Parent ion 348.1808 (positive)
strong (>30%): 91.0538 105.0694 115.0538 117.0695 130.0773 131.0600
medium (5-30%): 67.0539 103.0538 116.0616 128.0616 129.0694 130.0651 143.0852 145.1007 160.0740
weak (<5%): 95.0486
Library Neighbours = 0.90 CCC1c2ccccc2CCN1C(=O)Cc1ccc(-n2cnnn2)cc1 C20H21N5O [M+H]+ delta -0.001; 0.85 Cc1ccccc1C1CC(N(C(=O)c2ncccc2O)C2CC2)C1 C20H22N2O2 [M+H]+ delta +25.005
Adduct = [M+H]+
Neutral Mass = 347.1746
Formula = C20H21N5O
Precursor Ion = C20H22N5O+
Smiles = CC1(c2ccccc2)CC(NC(=O)Cc2ccc(-n3cnnn3)cc2)C1
Instrument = Orbitrap ID-X
Collision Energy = NCE 60
